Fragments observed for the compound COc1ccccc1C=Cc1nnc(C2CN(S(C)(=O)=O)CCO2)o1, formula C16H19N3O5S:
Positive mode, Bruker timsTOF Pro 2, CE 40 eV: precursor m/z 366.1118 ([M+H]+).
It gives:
72.0447 42
84.0448 79
150.0224 62
161.0603 82
164.0383 13
203.0816 17
229.0977 11
256.1088 100
Collision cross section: 183.3
